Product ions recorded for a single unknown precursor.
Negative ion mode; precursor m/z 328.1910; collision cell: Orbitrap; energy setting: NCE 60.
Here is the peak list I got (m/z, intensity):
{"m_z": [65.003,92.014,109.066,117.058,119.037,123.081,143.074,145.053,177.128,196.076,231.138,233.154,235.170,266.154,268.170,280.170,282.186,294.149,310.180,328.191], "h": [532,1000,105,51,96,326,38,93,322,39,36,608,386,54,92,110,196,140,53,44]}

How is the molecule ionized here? [M-H]-. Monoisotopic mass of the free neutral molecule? 329.1991. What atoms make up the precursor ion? C20H26NO3-. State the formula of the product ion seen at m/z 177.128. C12H17O-. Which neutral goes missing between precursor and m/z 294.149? CH6O. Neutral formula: C20H27NO3. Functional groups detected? alcohol; nitrile; epoxide; steroid-type tetracycle. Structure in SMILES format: C1(O)=C(C#N)CC2(C)C3CCC4(C)C(O)CCC4C3CCC23OC13. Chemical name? Trilostane.
